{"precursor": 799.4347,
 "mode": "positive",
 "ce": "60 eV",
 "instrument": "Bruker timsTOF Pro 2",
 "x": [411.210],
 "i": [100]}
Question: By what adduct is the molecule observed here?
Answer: [2M+Na]+
Question: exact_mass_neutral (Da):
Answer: 388.2223
Question: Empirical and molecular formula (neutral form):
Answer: C19H28N6O3
Question: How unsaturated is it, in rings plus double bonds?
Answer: 9
